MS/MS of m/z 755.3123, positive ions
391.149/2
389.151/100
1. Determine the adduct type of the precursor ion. [2M+Na]+
2. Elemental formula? C18H26N2O4S
3. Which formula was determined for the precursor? C36H52N4NaO8S2+
4. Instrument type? Bruker timsTOF Pro 2
5. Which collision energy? 60 eV
6. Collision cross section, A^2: 258.3
